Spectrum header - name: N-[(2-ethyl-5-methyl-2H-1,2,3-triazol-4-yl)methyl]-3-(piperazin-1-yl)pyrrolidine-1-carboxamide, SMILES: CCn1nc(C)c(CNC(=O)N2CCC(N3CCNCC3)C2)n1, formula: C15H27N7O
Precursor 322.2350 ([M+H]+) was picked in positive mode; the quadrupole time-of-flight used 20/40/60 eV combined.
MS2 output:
big peaks (30-100%): 156.151 / 322.235
mid-size peaks (5-30%): 96.056 / 124.088 / 128.119 / 154.098 / 182.130
small peaks (0-5%): 83.061 / 84.069 / 87.092 / 99.092 / 111.092
Ion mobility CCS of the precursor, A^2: 175.7
